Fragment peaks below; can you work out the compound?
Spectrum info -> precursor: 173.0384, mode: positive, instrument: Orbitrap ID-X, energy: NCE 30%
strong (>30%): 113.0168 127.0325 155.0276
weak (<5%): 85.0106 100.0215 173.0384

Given [M+H]+, one obtains M = 173.0384 - 1.0073 = 172.0311 Da.
2 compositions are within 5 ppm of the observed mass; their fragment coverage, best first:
C6H8N2O2S +2.8 ppm, 100%
C4H2F2N6 +1.3 ppm, 0%
m/z 155.0276 is explained by C6H8N2O2S as C6H7N2OS+; no subformula of C4H2F2N6 matches it.
Final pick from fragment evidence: C6H8N2O2S, at +2.8 ppm, RDBE 4.
Annotated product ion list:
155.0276 C6H7N2OS+, loss of water (H2O)
127.0325 C5H7N2S+, loss of formic acid (or H2O + CO) (CH2O2)
113.0168 C4H5N2S+, loss of acetic acid (C2H4O2)
Possible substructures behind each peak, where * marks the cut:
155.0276 *C(=O)CCc1csc(N)n1
127.0325 *CCc1csc(N)n1
113.0168 *Cc1csc(N)n1
The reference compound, c1sc(N)nc1CCC(=O)O, has the formula C6H8N2O2S.
